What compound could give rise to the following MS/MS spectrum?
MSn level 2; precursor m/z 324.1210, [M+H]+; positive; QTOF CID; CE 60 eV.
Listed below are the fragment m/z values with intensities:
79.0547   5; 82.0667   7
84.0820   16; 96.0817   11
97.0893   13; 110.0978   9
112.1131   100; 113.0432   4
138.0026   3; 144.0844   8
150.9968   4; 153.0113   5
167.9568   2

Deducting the [M+H]+ adduct from the precursor gives 324.1210 - 1.0073 = 323.1137 Da.
Formula: C15H21N3OS2, +3.5 ppm, RDBE 7 (one of 56 candidates at 10 ppm).
Main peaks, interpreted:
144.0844 C7H14NS+, loss of C8H8N2OS
112.1131 C7H14N+, loss of C8H8N2OS2
110.0978 C7H12N+, loss of C8H10N2OS2
97.0893 C6H11N+, loss of C9H11N2OS2
96.0817 C6H10N+, loss of C9H12N2OS2
84.0820 C5H10N+, loss of C10H12N2OS2; tetrahydropyridinium (piperidine type)
82.0667 C5H8N+, loss of C10H14N2OS2
Suggested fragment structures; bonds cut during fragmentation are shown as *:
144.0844 *SCC1CCCN(C)C1
112.1131 *CC1CCCN(C)C1
110.0978 *CC1CCCN(C)C1
97.0893 *C1CCCN(C)C1
Spectrum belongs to 3-ethyl-2-{[(1-methylpiperidin-3-yl)methyl]sulfanyl}-3H,4H-thieno[3,2-d]pyrimidin-4-one (C15H21N3OS2); structure given as CCn1c(SCC2CCCN(C)C2)nc2ccsc2c1=O.
